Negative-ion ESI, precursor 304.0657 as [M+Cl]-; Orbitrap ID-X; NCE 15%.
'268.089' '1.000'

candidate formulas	C8H20N3O3PS (0.0 ppm), C15H12FN3O (-0.5 ppm), C7H16FN5O3S (+1.9 ppm); 9 CHNOPSFCl formulas within 5 ppm
formula	C15H12FN3O
smiles	Cc1cc(F)ccc1NC(=O)c1ccc2nccn2c1
